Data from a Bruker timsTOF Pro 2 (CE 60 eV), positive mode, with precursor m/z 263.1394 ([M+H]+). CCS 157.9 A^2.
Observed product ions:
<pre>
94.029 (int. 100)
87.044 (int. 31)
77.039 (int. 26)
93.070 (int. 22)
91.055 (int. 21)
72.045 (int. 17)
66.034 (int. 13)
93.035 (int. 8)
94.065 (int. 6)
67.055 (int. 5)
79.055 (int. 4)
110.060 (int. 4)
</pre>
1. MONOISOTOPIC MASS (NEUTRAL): 262.1317
2. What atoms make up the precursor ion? C14H19N2O3+
3. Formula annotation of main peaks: 94.029 C5H4NO+, 87.044 C4H7O2+, 77.039 C6H5+
4. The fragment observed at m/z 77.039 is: C6H5+
5. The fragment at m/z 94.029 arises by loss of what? C9H15NO2
6. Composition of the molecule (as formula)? C14H18N2O3
7. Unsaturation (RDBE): 7
8. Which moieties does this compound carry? ester, amide, methoxy
9. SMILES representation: COC(=O)C1C2CCC(C2)C1NC(=O)c1ccc[nH]1
